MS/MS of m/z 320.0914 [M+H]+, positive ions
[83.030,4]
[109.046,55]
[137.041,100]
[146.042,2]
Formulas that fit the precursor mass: C14H13F4NO3 (+3.0 ppm), C12H13N7O2S (-3.2 ppm), C8H14F4N5O2P (+6.3 ppm), C11H20ClF2NO3S (+6.5 ppm), C7H10F5N7O2 (+7.9 ppm); 67 CHNOPSFCl formulas within 10 ppm
Molecular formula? C14H13F4NO3
Main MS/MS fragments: 137.041 C5H7F2O2+, 109.046 C4H7F2O+
2D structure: Cc1c(F)cccc1C(=O)N1CCC(C(=O)O)(C(F)(F)F)C1
Give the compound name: 1-(3-fluoro-2-methylbenzoyl)-3-(trifluoromethyl)pyrrolidine-3-carboxylic acid
Instrument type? Bruker timsTOF Pro 2
Energy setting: 40 eV
